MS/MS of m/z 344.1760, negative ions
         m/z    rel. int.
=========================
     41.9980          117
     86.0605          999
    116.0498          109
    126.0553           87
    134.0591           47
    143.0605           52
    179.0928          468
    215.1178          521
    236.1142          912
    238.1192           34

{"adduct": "[M-H]-", "neutral_mass": "345.1841", "candidate_formulas": "C17H23F4N3 (+1.3 ppm), C22H23N3O (-2.4 ppm), C9H22F3N9O2 (-4.6 ppm); 18 CHNOPSFCl formulas within 5 ppm", "formula": "C22H23N3O", "instrument": "Orbitrap ID-X", "collision_energy": "60% (normalized)"}
